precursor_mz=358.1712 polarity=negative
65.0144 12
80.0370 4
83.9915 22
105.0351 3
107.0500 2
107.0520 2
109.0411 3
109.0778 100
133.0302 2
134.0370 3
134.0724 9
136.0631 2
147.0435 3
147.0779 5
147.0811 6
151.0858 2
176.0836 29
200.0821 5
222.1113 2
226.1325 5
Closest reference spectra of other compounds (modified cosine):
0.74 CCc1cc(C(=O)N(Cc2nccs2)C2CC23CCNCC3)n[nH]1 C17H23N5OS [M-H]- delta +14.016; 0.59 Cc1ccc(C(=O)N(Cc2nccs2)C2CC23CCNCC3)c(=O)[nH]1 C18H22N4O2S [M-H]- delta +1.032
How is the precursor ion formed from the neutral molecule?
[M-H]-
Candidate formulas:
C18H25N5OS (+1.4 ppm), C13H29NO10 (-1.9 ppm), C15H32ClFNO3P (-2.1 ppm), C20H26ClN3O (+5.7 ppm), C15H21N9O2 (-9.3 ppm); 49 CHNOPSFCl formulas within 10 ppm
Formula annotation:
C18H25N5OS
Annotated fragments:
176.0836 C9H10N3O-, 109.0778 C6H9N2-, 83.9915 C3H2NS-
Give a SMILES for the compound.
C(CC)c1cc(C(=O)N(Cc2nccs2)C2CC23CCNCC3)[nH]n1
MS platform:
Bruker timsTOF Pro 2
Energy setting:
60 eV
CCS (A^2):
189.8
